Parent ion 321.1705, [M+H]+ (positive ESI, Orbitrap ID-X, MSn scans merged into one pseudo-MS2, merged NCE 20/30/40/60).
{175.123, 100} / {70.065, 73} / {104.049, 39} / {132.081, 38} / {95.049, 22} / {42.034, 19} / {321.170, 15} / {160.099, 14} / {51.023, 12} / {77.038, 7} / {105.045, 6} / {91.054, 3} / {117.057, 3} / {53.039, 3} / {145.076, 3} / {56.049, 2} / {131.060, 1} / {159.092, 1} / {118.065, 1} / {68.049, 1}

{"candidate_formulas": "C9H18F2N10O (-0.3 ppm), C11H24N6O3S (+0.5 ppm), C15H25FO6 (-0.9 ppm), C19H20N4O (-1.5 ppm), C12H17FN10 (+3.3 ppm); 14 CHNOPSFCl formulas within 5 ppm", "formula": "C19H20N4O", "fragments": "175.123 C11H15N2+; 160.099 C10H12N2+; 132.081 C9H10N+; 104.049 C7H6N+; 77.038 C6H5+; 70.065 C4H8N+; 51.023 C4H3+; 42.034 C2H4N+", "smiles": "c1ccc(-c2nnc(CN3CCN(c4ccccc4)CC3)o2)cc1"}
